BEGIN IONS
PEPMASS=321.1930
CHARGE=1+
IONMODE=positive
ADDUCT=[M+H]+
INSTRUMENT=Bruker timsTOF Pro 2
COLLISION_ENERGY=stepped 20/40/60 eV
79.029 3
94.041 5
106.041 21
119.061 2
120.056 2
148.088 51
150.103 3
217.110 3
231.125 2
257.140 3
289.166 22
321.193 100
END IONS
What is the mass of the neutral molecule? 320.1848. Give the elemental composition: C16H24N4O3. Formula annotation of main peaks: 289.166 C15H21N4O2+, 148.088 C8H10N3+, 106.041 C5H4N3+. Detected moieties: amide; methoxy; pyrrolidine; pyrimidine. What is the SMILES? COCC1CC(OC)CN1C(=O)c1ccnc(N2CCCC2)n1. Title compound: 4-[(2S,4S)-4-methoxy-2-(methoxymethyl)pyrrolidine-1-carbonyl]-2-(pyrrolidin-1-yl)pyrimidine.
